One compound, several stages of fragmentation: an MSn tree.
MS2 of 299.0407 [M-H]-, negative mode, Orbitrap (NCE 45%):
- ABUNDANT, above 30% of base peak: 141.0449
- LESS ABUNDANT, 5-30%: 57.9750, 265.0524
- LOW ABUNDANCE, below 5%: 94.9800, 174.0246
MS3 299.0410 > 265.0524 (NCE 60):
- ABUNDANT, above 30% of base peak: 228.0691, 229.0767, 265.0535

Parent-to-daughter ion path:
C16H12ClN2S- -(H2S)-> C16H10ClN2-
{"formula": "C16H13ClN2S", "smiles": "NC(=S)c1cn(Cc2ccc(Cl)cc2)c2ccccc12", "name": "1-(4-chlorobenzyl)-1H-indole-3-carbothioamide"}
